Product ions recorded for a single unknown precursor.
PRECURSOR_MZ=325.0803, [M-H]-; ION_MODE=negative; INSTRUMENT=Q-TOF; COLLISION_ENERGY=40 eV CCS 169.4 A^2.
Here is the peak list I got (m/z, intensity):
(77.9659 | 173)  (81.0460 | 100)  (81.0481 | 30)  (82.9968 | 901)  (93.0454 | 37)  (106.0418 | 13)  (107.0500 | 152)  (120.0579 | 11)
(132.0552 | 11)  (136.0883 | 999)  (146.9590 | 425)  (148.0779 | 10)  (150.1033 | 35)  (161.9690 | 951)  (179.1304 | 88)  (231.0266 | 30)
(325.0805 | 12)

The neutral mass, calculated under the [M-H]- assumption, is 325.0803 + 1.0073 = 326.0876 Da.
Against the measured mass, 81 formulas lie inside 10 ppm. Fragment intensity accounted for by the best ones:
C13H18N4O2S2 +1.4 ppm, 100%
C10H19FN4O3S2 -2.1 ppm, 100%
C12H20ClFN2O3S +2.6 ppm, 100%
C11H23N2O3PS2 -3.7 ppm, 100%
C12H23ClN2O2S2 -4.2 ppm, 99%
Coverage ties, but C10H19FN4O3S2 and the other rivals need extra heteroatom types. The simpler C13H18N4O2S2 is right (+1.4 ppm; RDBE 7).
Product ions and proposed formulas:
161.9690 C4H4NO2S2-, loss of C9H13N3
146.9590 C4H3O2S2-, loss of C9H14N4
136.0883 C7H10N3-, loss of C6H7NO2S2
82.9968 C4H3S-, loss of C9H14N4O2S
77.9659 NO2S-, loss of C13H17N3S
Putative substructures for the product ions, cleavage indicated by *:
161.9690 *N(*)S(=O)(=O)c1cccs1
146.9590 *S(=O)(=O)c1cccs1
82.9968 *c1cccs1
Identification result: 1-ethyl-2-(1H-imidazol-2-yl)-4-(thiophene-2-sulfonyl)piperazine (C13H18N4O2S2) with SMILES CCN1CCN(S(=O)(=O)c2cccs2)CC1c1ncc[nH]1.
